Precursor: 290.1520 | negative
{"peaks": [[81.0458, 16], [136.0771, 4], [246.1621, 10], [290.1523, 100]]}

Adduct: [M-H]-
Formula: C15H21N3O3
Precursor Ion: C15H20N3O3-
Fragments: 246.1621 C14H20N3O-; 136.0771 C8H10NO-; 81.0458 C4H5N2-
Smiles: CCn1nc(C)cc1C(=O)N1CCC2(CC1)CC2C(=O)O
Instrument: Orbitrap ID-X
Collision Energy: NCE 20%
